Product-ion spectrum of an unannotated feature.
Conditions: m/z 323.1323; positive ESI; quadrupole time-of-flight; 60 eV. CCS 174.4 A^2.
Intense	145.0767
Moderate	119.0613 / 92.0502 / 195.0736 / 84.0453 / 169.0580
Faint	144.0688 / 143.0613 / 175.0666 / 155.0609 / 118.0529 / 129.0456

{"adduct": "[M+H]+", "neutral_mass": "322.1241", "precursor_ion": "C15H17F2N4O2+", "fragments": "195.0736 C10H9F2N2+; 169.0580 C8H7F2N2+; 84.0453 C4H6NO+", "formula": "C15H16F2N4O2", "rdbe": "9", "groups": "amide, lactam, benzene ring, imidazole", "smiles": "c1ccc2c(c1)nc(C(C)NC(=O)C1CCC(=O)N1)n2C(F)F"}
